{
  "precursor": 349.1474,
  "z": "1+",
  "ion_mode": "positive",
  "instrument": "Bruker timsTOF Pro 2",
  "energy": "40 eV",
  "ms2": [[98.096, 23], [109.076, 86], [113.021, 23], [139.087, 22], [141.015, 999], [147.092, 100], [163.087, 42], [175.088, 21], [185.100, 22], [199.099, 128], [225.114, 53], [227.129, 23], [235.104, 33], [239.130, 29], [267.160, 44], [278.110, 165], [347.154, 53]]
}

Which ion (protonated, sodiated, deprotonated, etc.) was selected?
[M+H]+
Theoretical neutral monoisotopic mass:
348.1398
Interpreted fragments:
278.110 C14H14F2N3O+, 267.160 C16H19N4+, 163.087 C9H11N2O+, 147.092 C9H11N2+, 141.015 C7H3F2O+, 109.076 C6H9N2+
Molecular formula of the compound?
C17H18F2N4O2
Substructures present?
amide, benzene ring, pyrrolidine, pyrazole, aryl fluoride
SMILES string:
C1(c2cnn(C)c2C)CN(C(=O)c2c(F)cccc2F)CC1C(N)=O
Give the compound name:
(3R,4S)-1-(2,6-difluorobenzoyl)-4-(1,5-dimethyl-1H-pyrazol-4-yl)pyrrolidine-3-carboxamide
